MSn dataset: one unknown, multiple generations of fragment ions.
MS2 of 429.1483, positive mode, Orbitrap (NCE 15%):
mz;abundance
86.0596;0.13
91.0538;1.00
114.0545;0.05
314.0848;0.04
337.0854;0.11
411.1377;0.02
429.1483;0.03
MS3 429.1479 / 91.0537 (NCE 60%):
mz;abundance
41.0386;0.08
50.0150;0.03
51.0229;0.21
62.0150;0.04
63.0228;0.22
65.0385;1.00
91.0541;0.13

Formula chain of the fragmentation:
C22H25N2O5S+, minus C15H18N2O5S gives C7H7+
Q: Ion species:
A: [M+H]+
Q: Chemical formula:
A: C22H24N2O5S
Q: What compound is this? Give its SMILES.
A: CCN1C(C(=O)N2CCOCC2)=C(OCc2ccccc2)c2ccccc2S1(=O)=O
